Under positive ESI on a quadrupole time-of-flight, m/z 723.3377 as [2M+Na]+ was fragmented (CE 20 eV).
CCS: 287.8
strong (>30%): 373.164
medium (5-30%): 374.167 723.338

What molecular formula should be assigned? C20H22N4O2
Major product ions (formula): 373.164 C20H22N4NaO2+
Degrees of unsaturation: 12
